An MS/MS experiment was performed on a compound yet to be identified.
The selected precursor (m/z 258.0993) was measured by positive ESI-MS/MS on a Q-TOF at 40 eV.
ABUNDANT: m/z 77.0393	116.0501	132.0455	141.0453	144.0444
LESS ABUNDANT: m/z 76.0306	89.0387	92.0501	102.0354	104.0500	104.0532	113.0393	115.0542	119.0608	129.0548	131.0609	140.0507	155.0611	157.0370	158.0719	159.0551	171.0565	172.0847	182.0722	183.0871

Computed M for [M+H]+: 258.0993 - 1.0073 = 257.0920
We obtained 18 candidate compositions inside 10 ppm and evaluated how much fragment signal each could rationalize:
C9H12FN5O3 -1.5 ppm, 76%
C12H11N5O2 +2.9 ppm, 96%
C10H16N3O3P -3.5 ppm, 66%
C6H13F2N5O4 -6.0 ppm, 59%
C7H11F4N5O +8.0 ppm, 59%
Top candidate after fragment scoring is C12H11N5O2 at +2.9 ppm with RDBE 10.
Product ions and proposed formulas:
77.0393 C6H5+, loss of C6H7N5O2; phenyl
76.0306 C6H4+, loss of C6H8N5O2
Assign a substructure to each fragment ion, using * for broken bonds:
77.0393 *c1ccccc1
76.0306 *c1ccccc1
The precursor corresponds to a C12H11N5O2 species with structure O=c1c2cnn(-c3ccccc3)c2nnn1CCO.
